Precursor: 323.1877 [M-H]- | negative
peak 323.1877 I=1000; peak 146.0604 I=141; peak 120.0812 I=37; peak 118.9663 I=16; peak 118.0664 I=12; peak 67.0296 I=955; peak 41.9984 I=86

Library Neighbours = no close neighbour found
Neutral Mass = 324.1950
Formula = C19H24N4O
Precursor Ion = C19H23N4O-
Fragments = 146.0604 C9H8NO-, 120.0812 C8H10N-, 67.0296 C3H3N2-, 41.9984 CNO-
Groups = urea; benzene ring; piperidine; pyrrolidine; pyrazole
Smiles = Cc1ccc(NC(=O)N2C3CCC2CC(n2cccn2)C3)cc1C
Instrument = Orbitrap ID-X, MSn scans merged into one pseudo-MS2
Collision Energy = stepped or merged NCE 20/40/45/60
